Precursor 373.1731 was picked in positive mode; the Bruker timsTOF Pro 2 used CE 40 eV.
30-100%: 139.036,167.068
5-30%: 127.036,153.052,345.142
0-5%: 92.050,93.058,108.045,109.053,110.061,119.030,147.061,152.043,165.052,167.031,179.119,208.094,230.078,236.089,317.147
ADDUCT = [M+H]+
FORMULA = C21H22F2N2O2
SMILES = O=C(N1CCC(OCc2ccncc2)C1)C1(c2ccc(F)cc2F)CCC1
